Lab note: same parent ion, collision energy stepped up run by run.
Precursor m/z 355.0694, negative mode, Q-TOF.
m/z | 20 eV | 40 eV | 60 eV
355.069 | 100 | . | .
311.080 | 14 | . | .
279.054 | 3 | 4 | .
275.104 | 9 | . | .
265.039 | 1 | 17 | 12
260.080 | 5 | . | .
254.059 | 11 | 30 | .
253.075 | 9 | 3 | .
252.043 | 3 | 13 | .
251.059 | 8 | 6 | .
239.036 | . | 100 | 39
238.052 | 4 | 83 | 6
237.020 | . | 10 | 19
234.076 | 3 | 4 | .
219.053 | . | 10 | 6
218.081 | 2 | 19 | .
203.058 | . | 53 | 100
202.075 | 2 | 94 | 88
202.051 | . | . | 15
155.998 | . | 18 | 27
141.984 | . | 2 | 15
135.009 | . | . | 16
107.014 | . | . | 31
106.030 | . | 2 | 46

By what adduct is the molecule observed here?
[M-H]-
Main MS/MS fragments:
311.080 C14H16ClN2O4-, 265.039 C12H10ClN2O3-, 254.059 C12H13ClNO3-, 252.043 C12H11ClNO3-, 218.081 C12H12NO3-, 202.075 C11H10N2O2-, 202.051 C11H8NO3-, 155.998 C7H5ClO2-
Formula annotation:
C15H17ClN2O6
What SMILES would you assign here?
COc1cc(C(=O)N2CCCC2C(=O)O)cc(Cl)c1OCC(N)=O
